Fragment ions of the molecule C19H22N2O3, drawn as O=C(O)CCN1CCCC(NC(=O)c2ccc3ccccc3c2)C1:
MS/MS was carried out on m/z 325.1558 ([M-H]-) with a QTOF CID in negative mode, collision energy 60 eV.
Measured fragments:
71.0118 6
127.0539 100
253.1211 15
